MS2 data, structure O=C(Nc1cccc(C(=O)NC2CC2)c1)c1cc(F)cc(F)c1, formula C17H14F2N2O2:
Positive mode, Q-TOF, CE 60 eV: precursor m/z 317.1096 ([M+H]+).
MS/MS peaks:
dominant	113.020 / 141.015
intermediate	157.045 / 177.051 / 203.054
minor	184.056
Collision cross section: 179.3
